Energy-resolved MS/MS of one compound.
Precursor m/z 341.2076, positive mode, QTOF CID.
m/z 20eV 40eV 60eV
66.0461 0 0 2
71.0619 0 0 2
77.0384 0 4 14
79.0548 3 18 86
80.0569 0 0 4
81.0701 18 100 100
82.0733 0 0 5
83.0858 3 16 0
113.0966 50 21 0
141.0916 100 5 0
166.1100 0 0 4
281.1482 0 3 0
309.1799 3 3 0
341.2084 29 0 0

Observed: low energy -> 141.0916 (C8H13O2+) base peak; high energy -> 81.0701 (C6H9+) base peak.
- PRECURSOR_TYPE: [M+H]+
- Empirical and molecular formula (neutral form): C17H28N2O5
- Report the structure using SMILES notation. COCCC1(C(=O)N2CCN(C3(C(=O)O)CCOC3)CC2)CCC1
